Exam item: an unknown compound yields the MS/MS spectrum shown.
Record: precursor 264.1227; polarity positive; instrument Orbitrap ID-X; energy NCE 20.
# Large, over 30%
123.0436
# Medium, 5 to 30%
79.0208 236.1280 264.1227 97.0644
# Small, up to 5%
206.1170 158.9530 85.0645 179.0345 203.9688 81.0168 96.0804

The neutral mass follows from [M+H-H2O]+ as 264.1227 + 17.0033 = 281.1260 Da.
7 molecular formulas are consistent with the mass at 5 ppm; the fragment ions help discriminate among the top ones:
C12H21F2NO2S -0.4 ppm, 33%
C14H19NO5 -1.2 ppm, 82%
C9H20ClN5O3 +1.9 ppm, 21%
C8H20N5O4P +2.5 ppm, 72%
C15H20FNOS +3.6 ppm, 3%
m/z 179.0345 fits C14H19NO5 (as C9H7O4+) and rules out C8H20N5O4P.
Highest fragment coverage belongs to C14H19NO5, which deviates by -1.2 ppm and has RDBE 6.
Main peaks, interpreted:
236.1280 C13H18NO3+, loss of carbon monoxide (CO)
206.1170 C12H16NO2+, loss of C2H2O2
179.0345 C9H7O4+, loss of C5H11N
123.0436 C7H7O2+, loss of C7H11NO2
97.0644 C6H9O+, loss of C8H9NO3
85.0645 C5H9O+, loss of C9H9NO3
Our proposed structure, Cc1cc(C(=O)NCC2(C(=O)O)CCOCC2)c(C)o1, matches the formula C14H19NO5.
